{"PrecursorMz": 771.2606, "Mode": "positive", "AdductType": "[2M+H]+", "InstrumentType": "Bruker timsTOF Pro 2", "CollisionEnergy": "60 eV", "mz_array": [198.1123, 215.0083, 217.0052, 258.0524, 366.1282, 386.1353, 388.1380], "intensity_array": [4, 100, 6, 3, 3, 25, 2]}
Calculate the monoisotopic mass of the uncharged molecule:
385.1272
What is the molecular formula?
C17H21F2N3O3S
Which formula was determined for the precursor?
C34H43F4N6O6S2+
Which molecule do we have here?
11-[3-(difluoromethyl)-1-methyl-1H-thieno[2,3-c]pyrazole-5-carbonyl]-3,8-dioxa-11-azaspiro[5.6]dodecane
SMILES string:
Cn1nc(C(F)F)c2cc(C(=O)N3CCOCC4(CCOCC4)C3)sc21
